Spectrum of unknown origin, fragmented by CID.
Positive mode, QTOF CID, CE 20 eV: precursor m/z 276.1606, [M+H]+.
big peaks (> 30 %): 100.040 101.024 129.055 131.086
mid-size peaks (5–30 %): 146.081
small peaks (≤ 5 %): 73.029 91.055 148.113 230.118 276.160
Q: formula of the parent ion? C16H22NO3+. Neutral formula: C16H21NO3. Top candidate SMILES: CCOC(=O)CCC(=O)NC1(C)Cc2ccccc2C1.
